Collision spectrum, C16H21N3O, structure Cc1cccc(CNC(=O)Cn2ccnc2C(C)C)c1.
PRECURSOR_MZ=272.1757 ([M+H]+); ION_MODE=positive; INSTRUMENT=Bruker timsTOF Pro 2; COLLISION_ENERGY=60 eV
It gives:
77.0398 32 C6H5+
79.0557 25 C6H7+
81.0458 7 C4H5N2+
95.0614 44 C5H7N2+
96.0690 38 C5H8N2+
103.0551 26 C8H7+
105.0709 100 C8H9+
107.0614 7 C6H7N2+
109.0768 37 C6H9N2+
111.0926 31 C6H11N2+
123.0928 11 C7H11N2+
132.0819 5 C9H10N+
